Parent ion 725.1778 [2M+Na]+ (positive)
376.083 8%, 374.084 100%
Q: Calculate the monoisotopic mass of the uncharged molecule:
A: 351.0941
Q: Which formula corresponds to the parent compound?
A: C17H18FNO4S
Q: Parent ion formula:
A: C34H36F2N2NaO8S2+
Q: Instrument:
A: Bruker timsTOF Pro 2
Q: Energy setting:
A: 20 eV
Q: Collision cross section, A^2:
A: 261.5
